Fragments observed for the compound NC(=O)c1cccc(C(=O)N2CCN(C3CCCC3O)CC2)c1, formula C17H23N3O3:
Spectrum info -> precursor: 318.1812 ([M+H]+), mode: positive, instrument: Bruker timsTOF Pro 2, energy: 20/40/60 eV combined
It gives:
strong (>30%): 148.040 [C8H6NO2+] 318.182 [C17H24N3O3+]
medium (5-30%): 92.050 [C6H6N+] 103.018 [C7H3O+] 120.045 [C7H6NO+] 191.083 [C10H11N2O2+] 217.098 [C12H13N2O2+] 300.171 [C17H22N3O2+]
CCS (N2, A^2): 179.0
